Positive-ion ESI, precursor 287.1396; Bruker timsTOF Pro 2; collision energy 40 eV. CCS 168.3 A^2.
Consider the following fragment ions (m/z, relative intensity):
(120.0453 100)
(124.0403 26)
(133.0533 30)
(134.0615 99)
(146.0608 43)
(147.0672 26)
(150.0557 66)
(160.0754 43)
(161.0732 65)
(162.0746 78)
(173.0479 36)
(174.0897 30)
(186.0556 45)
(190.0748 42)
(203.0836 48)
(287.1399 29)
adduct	[M+H]+
formula	C16H18N2O3
smiles	CCC1CN(C(=O)c2oc(C)nc2C)c2ccccc2O1
name	4-(2,4-dimethyl-1,3-oxazole-5-carbonyl)-2-ethyl-3,4-dihydro-2H-1,4-benzoxazine
